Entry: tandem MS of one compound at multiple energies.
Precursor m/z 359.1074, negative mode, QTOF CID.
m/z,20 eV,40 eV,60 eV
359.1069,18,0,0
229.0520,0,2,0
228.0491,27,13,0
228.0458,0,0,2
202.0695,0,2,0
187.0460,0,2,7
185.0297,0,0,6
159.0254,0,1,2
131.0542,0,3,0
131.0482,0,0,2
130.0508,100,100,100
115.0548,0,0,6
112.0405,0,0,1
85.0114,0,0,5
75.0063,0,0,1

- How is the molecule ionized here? [M-H]-
- MS2 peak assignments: 228.0491 C13H10NOS-; 130.0508 C5H8NO3-
- Suggest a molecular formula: C18H20N2O4S
- Structure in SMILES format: c1cc(C)ccc1-c1nc(C)sc1CC(=O)N1CCOC(C(=O)O)C1
